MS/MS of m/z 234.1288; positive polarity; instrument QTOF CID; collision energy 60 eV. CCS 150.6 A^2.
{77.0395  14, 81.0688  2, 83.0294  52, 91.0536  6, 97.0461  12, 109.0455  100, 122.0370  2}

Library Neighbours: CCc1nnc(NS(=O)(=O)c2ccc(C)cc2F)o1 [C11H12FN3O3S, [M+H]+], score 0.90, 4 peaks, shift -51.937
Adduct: [M+H-NH3]+
Candidate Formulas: C14H19FN2O (-0.3 ppm), C17H18N2 (+4.3 ppm), C11H20F2N2O2 (-4.8 ppm); 9 CHNOPSFCl formulas within 10 ppm
Formula: C14H19FN2O
Smiles: NC(=O)C1CCCCC1NCc1ccccc1F
